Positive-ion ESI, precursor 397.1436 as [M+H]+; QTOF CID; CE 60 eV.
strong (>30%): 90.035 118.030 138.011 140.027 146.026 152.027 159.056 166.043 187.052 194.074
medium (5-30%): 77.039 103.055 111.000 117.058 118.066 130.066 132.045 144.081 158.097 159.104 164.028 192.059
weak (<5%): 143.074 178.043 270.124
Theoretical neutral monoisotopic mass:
396.1353
Precursor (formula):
C21H22ClN4O2+
Which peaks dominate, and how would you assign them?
194.074 C11H13ClN+; 166.043 C9H9ClN+; 152.027 C8H7ClN+; 140.027 C7H7ClN+; 138.011 C7H5ClN+; 118.030 C7H4NO+; 111.000 C6H4Cl+; 90.035 C6H4N+
What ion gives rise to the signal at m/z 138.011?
C7H5ClN+
What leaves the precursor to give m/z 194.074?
C10H9N3O2
Elemental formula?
C21H21ClN4O2
Double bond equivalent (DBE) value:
13
Substructures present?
amide, aniline nitrogen, benzene ring, piperidine, aryl chloride
Give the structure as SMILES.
Cc1nnc(-c2cccc(C(=O)NC3CCCN(c4ccccc4Cl)C3)c2)o1
